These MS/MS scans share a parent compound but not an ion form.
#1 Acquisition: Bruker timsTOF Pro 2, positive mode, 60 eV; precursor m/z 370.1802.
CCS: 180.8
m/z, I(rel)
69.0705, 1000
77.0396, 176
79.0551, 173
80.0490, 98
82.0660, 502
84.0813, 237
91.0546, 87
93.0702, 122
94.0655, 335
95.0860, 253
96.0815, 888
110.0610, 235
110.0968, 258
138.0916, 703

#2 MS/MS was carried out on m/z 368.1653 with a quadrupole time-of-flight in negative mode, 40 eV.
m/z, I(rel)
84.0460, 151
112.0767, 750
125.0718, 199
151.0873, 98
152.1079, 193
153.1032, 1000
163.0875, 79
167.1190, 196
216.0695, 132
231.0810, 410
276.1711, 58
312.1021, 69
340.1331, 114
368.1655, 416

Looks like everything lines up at 369.1729 from 370.1802 as [M+H]+; 369.1726 from 368.1653 as [M-H]- neutral.
MolecularFormula: C17H27N3O4S
Assigned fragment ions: from the [M+H]+ precursor, 138.0916 C8H12NO+; 96.0815 C6H10N+; 94.0655 C6H8N+; 82.0660 C5H8N+; 69.0705 C5H9+
Structural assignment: C1(=O)CCC(NS(=O)(=O)C2CN(C(=O)C3CCCC3)C2)C2(CCC2)N1
